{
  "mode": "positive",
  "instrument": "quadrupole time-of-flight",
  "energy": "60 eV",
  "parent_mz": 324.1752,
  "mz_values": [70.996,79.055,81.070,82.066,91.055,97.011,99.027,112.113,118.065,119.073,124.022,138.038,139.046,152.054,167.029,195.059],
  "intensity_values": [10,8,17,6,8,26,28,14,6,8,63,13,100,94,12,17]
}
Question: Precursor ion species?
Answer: [M+H]+
Question: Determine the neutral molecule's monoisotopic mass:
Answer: 323.1667
Question: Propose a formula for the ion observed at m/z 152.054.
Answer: C8H10NS+
Question: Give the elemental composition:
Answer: C16H25N3O2S
Question: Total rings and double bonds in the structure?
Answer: 6
Question: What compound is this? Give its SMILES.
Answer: C1CC1c1csc(CCNC(=O)N(C)CC2CCCC2O)n1
